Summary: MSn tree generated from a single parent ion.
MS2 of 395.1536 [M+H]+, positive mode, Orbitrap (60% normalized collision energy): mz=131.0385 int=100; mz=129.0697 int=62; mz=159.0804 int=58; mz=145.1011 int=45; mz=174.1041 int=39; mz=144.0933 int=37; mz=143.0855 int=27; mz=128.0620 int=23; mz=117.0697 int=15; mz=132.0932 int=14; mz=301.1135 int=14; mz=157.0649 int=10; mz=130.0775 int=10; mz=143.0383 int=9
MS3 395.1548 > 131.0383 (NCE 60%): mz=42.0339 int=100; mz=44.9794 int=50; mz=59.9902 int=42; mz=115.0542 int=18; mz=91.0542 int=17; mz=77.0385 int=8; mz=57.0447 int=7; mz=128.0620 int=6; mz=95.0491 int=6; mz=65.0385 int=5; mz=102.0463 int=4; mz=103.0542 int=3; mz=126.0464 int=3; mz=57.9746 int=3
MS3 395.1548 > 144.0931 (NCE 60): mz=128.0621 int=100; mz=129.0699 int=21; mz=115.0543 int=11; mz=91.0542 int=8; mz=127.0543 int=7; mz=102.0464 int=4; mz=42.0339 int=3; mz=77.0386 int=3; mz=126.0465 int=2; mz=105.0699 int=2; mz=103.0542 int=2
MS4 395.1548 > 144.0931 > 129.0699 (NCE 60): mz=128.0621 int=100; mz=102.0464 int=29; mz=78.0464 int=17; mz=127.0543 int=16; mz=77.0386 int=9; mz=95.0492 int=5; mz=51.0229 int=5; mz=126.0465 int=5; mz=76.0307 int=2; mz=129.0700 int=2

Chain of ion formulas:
C21H23N4O2S+ -(C18H16O2)-> C3H7N4S+
C21H23N4O2S+ -(C10H11N4O2S)-> C11H12+ -(CH3)-> C10H9+
Formula: C21H22N4O2S. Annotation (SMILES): Nn1c(COc2ccccc2)nnc1SCC(=O)c1ccc2c(c1)CCCC2.
